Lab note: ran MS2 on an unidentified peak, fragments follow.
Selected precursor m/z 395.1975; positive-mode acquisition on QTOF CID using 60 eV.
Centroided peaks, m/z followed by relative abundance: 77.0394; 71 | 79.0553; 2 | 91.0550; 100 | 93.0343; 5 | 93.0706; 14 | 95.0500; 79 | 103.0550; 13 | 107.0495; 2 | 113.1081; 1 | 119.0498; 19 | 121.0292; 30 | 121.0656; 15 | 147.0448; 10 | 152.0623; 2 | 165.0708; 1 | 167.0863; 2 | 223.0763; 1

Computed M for [M+H]+: 395.1975 - 1.0073 = 394.1902
Candidates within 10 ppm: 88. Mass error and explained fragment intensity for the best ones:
C16H26N8O2S +0.7 ppm, 100%
C21H31O5P -1.7 ppm, 99%
C23H26N2O4 +2.5 ppm, 100%
Result: C23H26N2O4 (+2.5 ppm, RDBE 12). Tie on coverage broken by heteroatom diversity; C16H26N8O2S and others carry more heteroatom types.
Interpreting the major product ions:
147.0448 C9H7O2+, loss of C14H20N2O2
121.0656 C8H9O+, loss of C15H18N2O3
121.0292 C7H5O2+, loss of C16H22N2O2
119.0498 C8H7O+, loss of C15H20N2O3
103.0550 C8H7+, loss of C15H20N2O4
95.0500 C6H7O+, loss of C17H20N2O3
93.0706 C7H9+, loss of C16H18N2O4
91.0550 C7H7+, loss of C16H20N2O4
77.0394 C6H5+, loss of C17H22N2O4; phenyl
The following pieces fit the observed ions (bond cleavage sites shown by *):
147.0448 *CCOc1ccccc1C(*)=O
121.0656 *CCOc1ccccc1
121.0292 *Oc1ccccc1C(*)=O
119.0498 *CCOc1ccccc1
What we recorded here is 1-cyclopropanecarbonyl-4-[2-(2-phenoxyethoxy)benzoyl]piperazine, with formula C23H26N2O4 and SMILES O=C(c1ccccc1OCCOc1ccccc1)N1CCN(C(=O)C2CC2)CC1.
